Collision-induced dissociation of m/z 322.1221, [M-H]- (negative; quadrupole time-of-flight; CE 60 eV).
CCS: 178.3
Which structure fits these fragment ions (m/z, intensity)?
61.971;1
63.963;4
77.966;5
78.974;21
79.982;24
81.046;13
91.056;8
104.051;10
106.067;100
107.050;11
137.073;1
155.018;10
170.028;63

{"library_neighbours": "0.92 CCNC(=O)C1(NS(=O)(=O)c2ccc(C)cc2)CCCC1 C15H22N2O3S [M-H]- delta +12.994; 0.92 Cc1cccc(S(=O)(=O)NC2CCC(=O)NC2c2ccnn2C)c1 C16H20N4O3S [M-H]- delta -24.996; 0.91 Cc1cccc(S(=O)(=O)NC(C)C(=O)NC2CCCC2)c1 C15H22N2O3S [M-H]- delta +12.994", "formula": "C15H21N3O3S", "precursor_ion": "C15H20N3O3S-", "fragments": "170.028 C7H8NO2S-; 106.067 C7H8N-; 79.982 H2NO2S-", "smiles": "Cc1ccc(S(=O)(=O)NCC(CO)Cc2cnn(C)c2)cc1", "name": "N-{3-hydroxy-2-[(1-methyl-1H-pyrazol-4-yl)methyl]propyl}-4-methylbenzene-1-sulfonamide"}
